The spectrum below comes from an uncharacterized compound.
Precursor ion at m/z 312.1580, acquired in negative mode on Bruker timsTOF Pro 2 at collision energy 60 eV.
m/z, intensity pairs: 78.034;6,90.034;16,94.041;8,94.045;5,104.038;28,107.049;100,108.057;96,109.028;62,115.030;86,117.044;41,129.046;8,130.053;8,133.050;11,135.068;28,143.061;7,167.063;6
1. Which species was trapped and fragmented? [M-H]-
2. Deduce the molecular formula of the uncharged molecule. C15H19N7O
3. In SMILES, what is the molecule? COC1CN(Cc2ccc3c(c2)nnn3C)CC1c1c[nH]nn1
